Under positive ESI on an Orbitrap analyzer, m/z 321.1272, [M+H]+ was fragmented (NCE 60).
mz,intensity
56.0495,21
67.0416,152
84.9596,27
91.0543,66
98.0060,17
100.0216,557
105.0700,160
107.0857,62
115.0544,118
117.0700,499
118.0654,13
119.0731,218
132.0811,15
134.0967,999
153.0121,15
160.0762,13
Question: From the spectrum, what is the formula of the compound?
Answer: C16H20N2O3S
Question: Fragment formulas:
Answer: 134.0967 C9H12N+; 117.0700 C9H9+; 100.0216 C4H6NS+
Question: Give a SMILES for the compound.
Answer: Cc1ccc(C(CNC(=O)Nc2cccs2)OCCO)cc1
